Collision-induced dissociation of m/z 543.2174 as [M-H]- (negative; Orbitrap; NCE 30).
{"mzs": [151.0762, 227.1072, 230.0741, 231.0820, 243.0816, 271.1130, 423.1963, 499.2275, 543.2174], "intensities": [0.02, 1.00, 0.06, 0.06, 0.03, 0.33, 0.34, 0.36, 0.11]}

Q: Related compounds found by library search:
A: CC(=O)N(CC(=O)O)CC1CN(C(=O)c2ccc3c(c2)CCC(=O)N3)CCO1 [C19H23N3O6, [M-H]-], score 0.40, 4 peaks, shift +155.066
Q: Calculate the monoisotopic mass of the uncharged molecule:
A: 544.2261
Q: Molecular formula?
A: C33H33FO6
Q: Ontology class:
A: Benzenoids > Benzene and substituted derivatives > Diphenylethers
Q: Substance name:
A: Etalocib
Q: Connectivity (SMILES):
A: CCCc1c(OCCCOc2cc(O)c(-c3ccc(F)cc3)cc2CC)cccc1Oc1ccccc1C(=O)O
